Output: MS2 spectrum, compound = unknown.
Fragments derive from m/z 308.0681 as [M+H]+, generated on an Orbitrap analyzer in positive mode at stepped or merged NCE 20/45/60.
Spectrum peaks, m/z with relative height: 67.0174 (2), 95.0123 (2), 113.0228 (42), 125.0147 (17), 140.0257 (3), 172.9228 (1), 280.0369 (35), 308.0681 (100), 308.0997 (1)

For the [M+H]+ case the neutral comes to 308.0681 - 1.0073 = 307.0608 Da.
Of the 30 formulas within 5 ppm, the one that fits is C15H14ClNO4 (-1.0 ppm, RDBE 9).
Assigned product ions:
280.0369 C13H11ClNO4+, loss of ethylene (C2H4)
140.0257 C7H7ClN+, loss of C8H8O4
125.0147 C7H6Cl+, loss of C8H9NO4; chlorobenzyl
113.0228 C5H5O3+, loss of C10H10ClNO
Assign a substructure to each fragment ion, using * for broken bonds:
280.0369 *Oc1coc(C(=O)NCc2ccccc2Cl)cc1=O
140.0257 *NCc1ccccc1Cl
125.0147 *Cc1ccccc1Cl
113.0228 *Oc1coc(*)cc1=O
The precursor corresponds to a C15H14ClNO4 species with structure CCOc1coc(C(=O)NCc2ccccc2Cl)cc1=O.
